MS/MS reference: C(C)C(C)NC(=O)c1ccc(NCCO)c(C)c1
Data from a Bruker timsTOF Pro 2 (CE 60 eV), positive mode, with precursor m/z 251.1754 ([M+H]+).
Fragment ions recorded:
Abundant [30-100%]: 106.065 [C7H8N+] 118.065 [C8H8N+] 91.054 [C7H7+] 119.073 [C8H9N+] 117.058 [C8H7N+] 77.039 [C6H5+] 107.073 [C7H9N+]. Less abundant [5-30%]: 104.050 [C7H6N+] 79.054 93.057 90.046 [C7H6+] 89.039 [C7H5+] 134.060 [C8H8NO+] 65.038 178.087 [C10H12NO2+] 115.054 [C9H7+] 105.070 [C8H9+] 130.066 [C9H8N+] 132.080 [C9H10N+] 134.097 [C9H12N+].
